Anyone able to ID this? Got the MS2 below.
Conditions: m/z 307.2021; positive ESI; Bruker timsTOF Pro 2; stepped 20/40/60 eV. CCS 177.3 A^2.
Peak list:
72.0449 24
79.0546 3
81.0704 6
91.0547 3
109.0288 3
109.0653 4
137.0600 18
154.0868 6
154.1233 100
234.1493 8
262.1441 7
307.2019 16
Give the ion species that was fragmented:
[M+H]+
Q: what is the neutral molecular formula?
C17H26N2O3
Molecular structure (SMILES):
CC(C)c1ccoc1C(=O)NC1CCCC(C(=O)N(C)C)C1
Library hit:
N-[3-(dimethylcarbamoyl)cyclohexyl]-3-(propan-2-yl)furan-2-carboxamide
